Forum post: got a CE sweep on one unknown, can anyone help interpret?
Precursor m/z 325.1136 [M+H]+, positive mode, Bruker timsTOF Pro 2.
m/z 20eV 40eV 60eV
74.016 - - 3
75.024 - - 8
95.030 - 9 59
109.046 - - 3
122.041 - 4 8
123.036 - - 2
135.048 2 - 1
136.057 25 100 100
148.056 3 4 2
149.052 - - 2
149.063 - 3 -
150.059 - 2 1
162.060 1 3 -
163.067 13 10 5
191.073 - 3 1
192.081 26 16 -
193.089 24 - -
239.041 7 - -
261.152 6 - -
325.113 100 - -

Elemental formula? C14H17FN4O2S
Which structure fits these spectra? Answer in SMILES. C=CCCCS(=O)(=O)Nc1nnn(-c2ccc(F)cc2)c1C
